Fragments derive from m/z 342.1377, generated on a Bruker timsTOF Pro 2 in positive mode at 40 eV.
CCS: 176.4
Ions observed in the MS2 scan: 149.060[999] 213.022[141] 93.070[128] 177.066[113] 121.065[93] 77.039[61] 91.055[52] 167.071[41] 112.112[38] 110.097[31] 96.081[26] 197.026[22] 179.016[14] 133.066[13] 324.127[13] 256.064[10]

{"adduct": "[M+H]+", "formula": "C16H23NO5S", "name": "5-{[3-(1-hydroxyethyl)piperidin-1-yl]sulfonyl}-2,3-dimethylbenzoic acid", "smiles": "CC(O)C1CCCN(S(=O)(=O)c2cc(C)c(C)c(C(=O)O)c2)C1"}
